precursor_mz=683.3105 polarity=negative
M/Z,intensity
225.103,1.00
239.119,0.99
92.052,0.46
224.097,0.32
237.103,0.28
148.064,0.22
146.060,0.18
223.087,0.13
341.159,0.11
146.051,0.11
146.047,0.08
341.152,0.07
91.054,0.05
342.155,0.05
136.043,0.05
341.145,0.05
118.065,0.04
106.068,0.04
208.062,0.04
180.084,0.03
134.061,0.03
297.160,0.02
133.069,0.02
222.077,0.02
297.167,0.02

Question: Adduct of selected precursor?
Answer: [2M-H]-
Question: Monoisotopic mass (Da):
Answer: 342.1580
Question: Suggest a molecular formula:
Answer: C19H22N2O4
Question: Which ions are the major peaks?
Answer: 146.051 C8H6N2O-; 136.043 C7H6NO2-; 106.068 C7H8N-; 92.052 C6H6N-
Question: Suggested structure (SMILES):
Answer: Cc1ncc(C(=O)O)cc1C(=O)N(Cc1ccccc1)CC(C)(C)O
Question: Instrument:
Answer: Bruker timsTOF Pro 2
Question: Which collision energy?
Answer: 60 eV
Question: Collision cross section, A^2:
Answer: 254.8
